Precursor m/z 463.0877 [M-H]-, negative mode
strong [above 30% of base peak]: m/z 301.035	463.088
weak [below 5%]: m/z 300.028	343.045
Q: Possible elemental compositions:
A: C21H20O12 (-1.1 ppm), C20H23F3O5S2 (+2.3 ppm), C17H20Cl2F6N4 (-4.2 ppm); 207 CHNOPSFCl formulas within 5 ppm
Q: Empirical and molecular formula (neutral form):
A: C21H20O12
Q: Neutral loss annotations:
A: C6H10O5 (an anhydrohexose) to 301.035
Q: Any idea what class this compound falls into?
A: Flavonoids
Q: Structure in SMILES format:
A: C(O)C1OC(Oc2cc3oc(-c4ccc(O)c(O)c4)cc(=O)c3c(O)c2O)C(O)C(O)C1O
Q: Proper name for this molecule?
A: 6-Hydroxyluteolin 7-glucoside
Q: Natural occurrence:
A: Globularia alypum, Salvia rosmarinus, Salvia officinalis
Q: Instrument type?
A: Orbitrap ID-X
Q: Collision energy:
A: NCE 20%
